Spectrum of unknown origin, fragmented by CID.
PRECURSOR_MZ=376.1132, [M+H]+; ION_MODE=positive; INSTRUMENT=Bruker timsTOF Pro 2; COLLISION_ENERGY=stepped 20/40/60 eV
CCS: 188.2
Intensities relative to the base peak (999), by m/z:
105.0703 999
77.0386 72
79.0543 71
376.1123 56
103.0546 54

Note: [M+H]+ assumed; M = 376.1132 - 1.0073 = 375.1059 Da.
Mass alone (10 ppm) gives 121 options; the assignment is C18H18FN3O3S, error +1.7 ppm, RDBE 11.
Which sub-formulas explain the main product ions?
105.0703 C8H9+, loss of C10H10FN3O3S
103.0546 C8H7+, loss of C10H12FN3O3S
79.0543 C6H7+, loss of C12H12FN3O3S
77.0386 C6H5+, loss of C12H14FN3O3S; phenyl
Observed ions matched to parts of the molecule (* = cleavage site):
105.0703 *Cc1cccc(C)c1
103.0546 *Cc1cccc(C)c1
79.0543 *c1cccc(*)c1
77.0386 *c1cccc(*)c1
In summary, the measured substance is COc1cc(S(=O)(=O)Nc2ccnn2Cc2cccc(C)c2)ccc1F, of composition C18H18FN3O3S.
